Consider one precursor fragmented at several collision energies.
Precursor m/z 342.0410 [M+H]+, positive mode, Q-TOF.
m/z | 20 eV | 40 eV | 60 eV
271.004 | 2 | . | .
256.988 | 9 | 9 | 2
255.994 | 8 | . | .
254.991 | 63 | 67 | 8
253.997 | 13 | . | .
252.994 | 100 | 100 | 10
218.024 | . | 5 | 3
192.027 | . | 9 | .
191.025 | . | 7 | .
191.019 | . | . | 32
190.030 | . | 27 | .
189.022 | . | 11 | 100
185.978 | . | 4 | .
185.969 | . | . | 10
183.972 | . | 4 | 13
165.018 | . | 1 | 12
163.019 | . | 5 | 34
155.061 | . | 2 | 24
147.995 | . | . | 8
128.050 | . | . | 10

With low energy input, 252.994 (C11H7Cl2N2O+) is the prominent product ion; with high energy input, 189.022 (C10H6ClN2+) is.
1. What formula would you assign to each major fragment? 252.994 C11H7Cl2N2O+, 189.022 C10H6ClN2+, 155.061 C10H7N2+
2. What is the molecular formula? C14H13Cl2N3O3
3. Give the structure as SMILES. Cc1cc(C(=O)OC(C)C(N)=O)nn1-c1ccc(Cl)cc1Cl
